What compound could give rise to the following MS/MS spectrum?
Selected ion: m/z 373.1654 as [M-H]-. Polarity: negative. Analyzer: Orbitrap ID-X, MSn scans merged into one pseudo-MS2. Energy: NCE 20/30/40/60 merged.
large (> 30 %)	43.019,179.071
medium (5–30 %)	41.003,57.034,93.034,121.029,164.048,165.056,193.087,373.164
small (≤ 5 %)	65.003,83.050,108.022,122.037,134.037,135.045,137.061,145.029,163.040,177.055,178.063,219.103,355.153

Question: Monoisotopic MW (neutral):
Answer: 374.1729
Question: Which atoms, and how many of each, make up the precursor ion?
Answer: C21H25O6-
Question: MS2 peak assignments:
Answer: 179.071 C10H11O3-, 164.048 C9H8O3-, 121.029 C7H5O2-, 43.019 C2H3O-, 41.003 C2HO-
Question: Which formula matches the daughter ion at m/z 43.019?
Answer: C2H3O-
Question: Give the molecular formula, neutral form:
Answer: C21H26O6
Question: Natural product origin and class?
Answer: Shikimates and Phenylpropanoids; Diarylheptanoids
Question: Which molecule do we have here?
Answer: (5S)-5-hydroxy-1,7-bis(4-hydroxy-3-methoxyphenyl)heptan-3-one
Question: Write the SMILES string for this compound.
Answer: COc1cc(CCC(=O)CC(O)CCc2ccc(O)c(OC)c2)ccc1O
